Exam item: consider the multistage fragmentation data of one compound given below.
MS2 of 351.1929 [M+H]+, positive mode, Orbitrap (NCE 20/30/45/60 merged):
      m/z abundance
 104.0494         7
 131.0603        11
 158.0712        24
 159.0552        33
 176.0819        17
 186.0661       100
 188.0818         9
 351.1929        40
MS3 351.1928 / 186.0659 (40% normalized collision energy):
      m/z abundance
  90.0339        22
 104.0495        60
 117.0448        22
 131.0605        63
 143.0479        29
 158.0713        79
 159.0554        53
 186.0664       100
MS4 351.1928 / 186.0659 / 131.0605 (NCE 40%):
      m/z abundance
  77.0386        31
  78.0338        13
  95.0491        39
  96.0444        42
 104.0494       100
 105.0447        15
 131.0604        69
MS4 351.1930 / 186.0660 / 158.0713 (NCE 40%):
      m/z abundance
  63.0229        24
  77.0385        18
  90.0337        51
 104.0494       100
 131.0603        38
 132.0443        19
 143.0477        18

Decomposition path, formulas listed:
C19H23N6O+, minus C9H15N3 gives C10H8N3O+, minus C2HNO gives C8H7N2+
C19H23N6O+, minus C9H15N3 gives C10H8N3O+, minus CO gives C9H8N3+
Question: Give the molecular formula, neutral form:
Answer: C19H22N6O
Question: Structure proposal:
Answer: Cn1cc(-c2ncccc2C(=O)N2CCC(c3ccnn3C)CC2)cn1
Question: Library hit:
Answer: 2-(1-methyl-1H-pyrazol-4-yl)-3-[4-(1-methyl-1H-pyrazol-5-yl)piperidine-1-carbonyl]pyridine
